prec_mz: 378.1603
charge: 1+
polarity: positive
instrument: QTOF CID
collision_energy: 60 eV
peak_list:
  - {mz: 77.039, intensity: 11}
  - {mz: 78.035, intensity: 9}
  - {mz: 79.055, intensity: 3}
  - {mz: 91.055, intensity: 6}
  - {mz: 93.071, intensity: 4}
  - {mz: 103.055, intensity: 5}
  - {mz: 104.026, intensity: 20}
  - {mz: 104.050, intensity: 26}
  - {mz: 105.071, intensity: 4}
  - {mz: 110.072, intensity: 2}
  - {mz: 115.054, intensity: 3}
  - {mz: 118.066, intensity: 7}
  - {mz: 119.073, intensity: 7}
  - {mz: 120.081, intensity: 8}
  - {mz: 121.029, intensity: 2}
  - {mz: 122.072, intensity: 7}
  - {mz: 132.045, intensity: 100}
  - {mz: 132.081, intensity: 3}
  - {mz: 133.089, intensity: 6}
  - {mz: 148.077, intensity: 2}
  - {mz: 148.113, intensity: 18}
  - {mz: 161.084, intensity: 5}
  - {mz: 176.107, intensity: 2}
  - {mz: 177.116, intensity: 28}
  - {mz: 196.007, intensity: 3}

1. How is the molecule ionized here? [M+H]+
2. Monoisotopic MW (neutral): 377.1522
3. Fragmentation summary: 148.113 C10H14N+; 133.089 C9H11N+; 122.072 C6H8N3+; 120.081 C8H10N+; 119.073 C8H9N+; 118.066 C8H8N+; 77.039 C6H5+
4. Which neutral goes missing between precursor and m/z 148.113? C7H10N4O3S
5. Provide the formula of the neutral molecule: C17H23N5O3S
6. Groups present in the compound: amide, sulfonamide, benzene ring
7. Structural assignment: C(NS(=O)(=O)c1ccc(C(=O)N(CC)CC)cc1)c1nncn1C1CC1
